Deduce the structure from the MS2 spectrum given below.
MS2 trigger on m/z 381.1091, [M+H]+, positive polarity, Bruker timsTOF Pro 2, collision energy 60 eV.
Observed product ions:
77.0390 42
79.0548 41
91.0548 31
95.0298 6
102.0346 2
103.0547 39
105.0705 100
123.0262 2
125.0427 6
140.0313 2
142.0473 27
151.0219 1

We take [M+H]+, so the intact neutral weighs 381.1091 - 1.0073 = 380.1018 Da.
160 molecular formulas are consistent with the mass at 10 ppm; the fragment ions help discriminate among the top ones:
C15H19F3N2O4S +0.2 ppm, 100%
C13H22ClFN6S2 -0.4 ppm, 100%
C13H13F5N6O2 -0.5 ppm, 100%
C12H14FN10O2P -1.2 ppm, 100%
C18H18F2N2O3S +3.2 ppm, 100%
Tie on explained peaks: C18H18F2N2O3S vs C13H13F5N6O2. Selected C18H18F2N2O3S at +3.2 ppm, RDBE 10.
The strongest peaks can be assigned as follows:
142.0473 C7H6F2N+, loss of C11H13NO3S
103.0547 C8H7+, loss of C10H12F2N2O3S
91.0548 C7H7+, loss of C11H12F2N2O3S
77.0390 C6H5+, loss of C12H14F2N2O3S; phenyl
Possible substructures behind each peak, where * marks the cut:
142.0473 *CN(*)c1c(F)cccc1F
103.0547 *c1ccc(C)cc1C
Candidate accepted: Cc1ccc(S(=O)(=O)NC2CCN(c3c(F)cccc3F)C2=O)c(C)c1, C18H18F2N2O3S.
